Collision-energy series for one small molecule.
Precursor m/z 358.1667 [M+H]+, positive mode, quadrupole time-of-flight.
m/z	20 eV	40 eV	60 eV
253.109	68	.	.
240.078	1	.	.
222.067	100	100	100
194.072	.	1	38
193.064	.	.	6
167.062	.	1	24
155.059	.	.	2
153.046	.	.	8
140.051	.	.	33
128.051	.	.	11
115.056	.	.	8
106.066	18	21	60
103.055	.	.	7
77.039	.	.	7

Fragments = 253.109 C14H13N4O+, 222.067 C13H8N3O+, 194.072 C12H8N3+, 106.066 C7H8N+
Formula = C21H19N5O
Smiles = CN(CCc1ccncc1)C(=O)c1cnn2c(-c3ccccc3)ccnc12
